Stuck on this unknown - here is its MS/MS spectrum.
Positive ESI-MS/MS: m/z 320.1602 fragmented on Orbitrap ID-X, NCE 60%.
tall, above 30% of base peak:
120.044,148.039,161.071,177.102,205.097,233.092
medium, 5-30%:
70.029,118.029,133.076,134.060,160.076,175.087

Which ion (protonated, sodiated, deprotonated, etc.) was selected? [M+H]+
Formula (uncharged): C16H21N3O4
Give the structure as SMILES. Nc1cc(C(=O)N2CCOCC2)cc(C(=O)N2CCOCC2)c1
